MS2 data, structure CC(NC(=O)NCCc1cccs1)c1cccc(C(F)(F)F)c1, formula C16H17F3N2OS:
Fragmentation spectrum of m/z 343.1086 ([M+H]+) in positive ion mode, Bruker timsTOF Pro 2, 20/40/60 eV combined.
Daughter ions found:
• 67.0543 — 3
• 77.0386 — 7 (C6H5+)
• 99.0264 — 3 (C5H7S+)
• 111.0266 — 100 (C6H7S+)
• 113.0226 — 5
• 128.0533 — 32 (C6H10NS+)
• 133.0453 — 24 (C9H6F+)
• 153.0518 — 15
• 173.0581 — 14 (C9H8F3+)
• 233.0904 — 5 (C10H12F3N2O+)
• 343.1085 — 6 (C16H18F3N2OS+)
